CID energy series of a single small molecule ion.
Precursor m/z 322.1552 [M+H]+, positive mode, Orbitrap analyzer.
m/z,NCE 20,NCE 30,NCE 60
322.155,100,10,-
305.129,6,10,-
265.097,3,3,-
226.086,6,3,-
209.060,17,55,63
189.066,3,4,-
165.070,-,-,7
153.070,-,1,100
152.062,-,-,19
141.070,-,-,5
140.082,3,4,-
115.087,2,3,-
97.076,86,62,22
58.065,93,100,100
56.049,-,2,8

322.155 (C19H20N3O2+) rules the low-energy spectrum, and 153.070 (C12H9+) rules the high-energy one.
1. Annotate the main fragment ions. 153.070 C12H9+; 152.062 C12H8+; 58.065 C3H8N+
2. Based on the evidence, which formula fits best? C19H19N3O2
3. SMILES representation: CNC(C)Cc1noc(-c2oc3c(ccc4ccccc43)c2C)n1
